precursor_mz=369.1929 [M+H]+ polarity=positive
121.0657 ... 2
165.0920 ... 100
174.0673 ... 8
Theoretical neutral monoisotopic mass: 368.1848. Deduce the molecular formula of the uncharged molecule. C20H24N4O3. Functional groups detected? methoxy, tertiary amine, benzene ring. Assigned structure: COc1cc(C)c(CN(C)Cc2c(O)nnn2-c2ccccc2)cc1OC. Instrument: Bruker timsTOF Pro 2. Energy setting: 40 eV. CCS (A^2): 185.7.
